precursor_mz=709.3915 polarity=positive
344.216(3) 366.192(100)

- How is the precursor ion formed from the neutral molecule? [2M+Na]+
- Mass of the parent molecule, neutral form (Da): 343.2008
- Top-ranked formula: C18H25N5O2
- Instrument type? Bruker timsTOF Pro 2
- Energy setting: 20 eV
- CCS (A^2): 283.5
